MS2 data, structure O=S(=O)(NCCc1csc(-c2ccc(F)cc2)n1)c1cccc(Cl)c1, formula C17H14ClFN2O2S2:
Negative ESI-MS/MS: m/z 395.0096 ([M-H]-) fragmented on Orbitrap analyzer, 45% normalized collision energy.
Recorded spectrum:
395.0089 34
189.9725 999
174.9616 620
126.0108 180
111.0001 32
70.9954 256
